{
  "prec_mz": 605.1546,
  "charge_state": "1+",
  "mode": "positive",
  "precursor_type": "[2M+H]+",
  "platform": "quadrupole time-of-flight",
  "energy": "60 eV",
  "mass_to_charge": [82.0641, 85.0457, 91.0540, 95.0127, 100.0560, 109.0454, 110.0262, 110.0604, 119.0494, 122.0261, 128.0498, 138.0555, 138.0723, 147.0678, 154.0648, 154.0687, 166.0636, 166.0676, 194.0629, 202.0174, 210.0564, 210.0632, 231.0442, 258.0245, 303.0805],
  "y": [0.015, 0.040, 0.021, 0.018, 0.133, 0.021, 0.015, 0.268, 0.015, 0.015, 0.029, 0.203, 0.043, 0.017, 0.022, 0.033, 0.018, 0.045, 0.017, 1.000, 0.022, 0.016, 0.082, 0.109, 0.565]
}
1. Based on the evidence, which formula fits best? C12H15FN2O4S
2. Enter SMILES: CN(C)S(=O)(=O)c1ccc(C(=O)N2CCC=C(F)C2)o1
